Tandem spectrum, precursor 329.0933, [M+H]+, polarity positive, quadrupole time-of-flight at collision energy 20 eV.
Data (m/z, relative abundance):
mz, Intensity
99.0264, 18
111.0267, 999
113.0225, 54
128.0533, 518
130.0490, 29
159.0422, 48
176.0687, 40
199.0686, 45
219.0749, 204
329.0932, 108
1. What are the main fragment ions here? 219.0749 C9H10F3N2O+, 199.0686 C9H9F2N2O+, 176.0687 C8H9F3N+, 159.0422 C8H6F3+, 128.0533 C6H10NS+, 111.0267 C6H7S+
2. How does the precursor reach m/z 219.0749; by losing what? C6H6S
3. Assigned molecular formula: C15H15F3N2OS
4. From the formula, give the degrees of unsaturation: 8
5. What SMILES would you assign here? O=C(NCCc1cccs1)NCc1cccc(C(F)(F)F)c1
